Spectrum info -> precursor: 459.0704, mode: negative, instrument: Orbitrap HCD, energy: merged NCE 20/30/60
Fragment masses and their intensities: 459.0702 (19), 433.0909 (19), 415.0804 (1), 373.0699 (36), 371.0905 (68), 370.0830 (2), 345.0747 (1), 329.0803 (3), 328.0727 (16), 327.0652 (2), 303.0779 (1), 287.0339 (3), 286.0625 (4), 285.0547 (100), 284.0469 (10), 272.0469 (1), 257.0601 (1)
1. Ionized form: [M-H]-
2. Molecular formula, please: C25H16O9
3. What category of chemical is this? Organoheterocyclic compounds > Benzopyrans > 1-benzopyrans
4. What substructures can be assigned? carboxylic acid, ester, lactone, benzene ring
5. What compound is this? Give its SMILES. CC(=O)Oc1ccc2c(c1)Oc1cc(OC(C)=O)ccc1C21OC(=O)c2cc(C(=O)O)ccc21
6. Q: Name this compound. 5-Carboxyfluorescein diacetate
